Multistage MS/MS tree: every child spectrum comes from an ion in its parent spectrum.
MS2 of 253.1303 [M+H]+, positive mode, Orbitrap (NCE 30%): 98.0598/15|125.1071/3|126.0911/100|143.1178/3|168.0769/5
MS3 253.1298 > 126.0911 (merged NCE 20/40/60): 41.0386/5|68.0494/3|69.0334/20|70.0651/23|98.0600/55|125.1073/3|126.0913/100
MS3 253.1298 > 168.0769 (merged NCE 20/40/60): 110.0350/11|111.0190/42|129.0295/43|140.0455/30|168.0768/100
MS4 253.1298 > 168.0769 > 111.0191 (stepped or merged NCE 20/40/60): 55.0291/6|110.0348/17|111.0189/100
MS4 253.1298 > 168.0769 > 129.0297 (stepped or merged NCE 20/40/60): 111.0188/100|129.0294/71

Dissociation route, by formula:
C11H17N4O3+ -(C4H5N3O2)-> C7H12NO+
C11H17N4O3+ -(C4H7NO)-> C7H10N3O2+ -(C3H7N)-> C4H3N2O2+
- Which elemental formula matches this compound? C11H16N4O3
- In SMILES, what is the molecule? O=C1CC(C(=O)NCCCN2CCCC2=O)=NN1
